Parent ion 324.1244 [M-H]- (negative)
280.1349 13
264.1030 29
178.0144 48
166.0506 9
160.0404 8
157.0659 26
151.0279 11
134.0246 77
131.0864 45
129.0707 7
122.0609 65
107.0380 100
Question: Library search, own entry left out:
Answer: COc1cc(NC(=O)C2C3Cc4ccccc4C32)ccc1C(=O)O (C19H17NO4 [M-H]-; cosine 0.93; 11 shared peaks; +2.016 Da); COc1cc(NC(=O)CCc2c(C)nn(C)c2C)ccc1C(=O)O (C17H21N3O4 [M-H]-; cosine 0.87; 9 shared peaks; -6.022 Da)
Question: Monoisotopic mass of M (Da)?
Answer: 325.1314
Question: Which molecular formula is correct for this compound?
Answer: C19H19NO4
Question: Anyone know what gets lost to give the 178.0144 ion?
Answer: C11H14
Question: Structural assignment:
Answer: COc1cc(NC(=O)C2CC2c2cccc(C)c2)ccc1C(=O)O
Question: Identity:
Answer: rac-2-methoxy-4-[(1R,2R)-2-(3-methylphenyl)cyclopropaneamido]benzoic acid
Question: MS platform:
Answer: Bruker timsTOF Pro 2
Question: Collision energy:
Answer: 40 eV
Question: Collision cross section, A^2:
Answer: 189.3
